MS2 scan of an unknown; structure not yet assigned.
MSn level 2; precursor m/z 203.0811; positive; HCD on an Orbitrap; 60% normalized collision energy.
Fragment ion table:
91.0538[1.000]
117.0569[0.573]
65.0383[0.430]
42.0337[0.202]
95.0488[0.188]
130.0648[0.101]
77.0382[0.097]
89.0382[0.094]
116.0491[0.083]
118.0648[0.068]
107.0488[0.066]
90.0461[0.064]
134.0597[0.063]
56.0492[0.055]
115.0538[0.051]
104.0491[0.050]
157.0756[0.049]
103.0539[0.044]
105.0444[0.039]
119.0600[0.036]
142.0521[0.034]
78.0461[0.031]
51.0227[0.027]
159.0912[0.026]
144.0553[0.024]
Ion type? [M+H]+
What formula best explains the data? C11H10N2O2
Enter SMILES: Cc1ccnn1-c1ccc(C(=O)O)cc1
